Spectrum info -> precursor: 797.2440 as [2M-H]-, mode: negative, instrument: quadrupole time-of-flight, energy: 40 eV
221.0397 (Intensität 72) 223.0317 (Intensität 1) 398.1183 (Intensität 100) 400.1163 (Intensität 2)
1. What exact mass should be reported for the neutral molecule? 399.1253
2. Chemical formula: C20H21N3O4S
3. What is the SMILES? Cc1ccc(-n2cc(S(=O)(=O)Nc3ccc(C(C)(C)C(=O)O)cc3)cn2)cc1
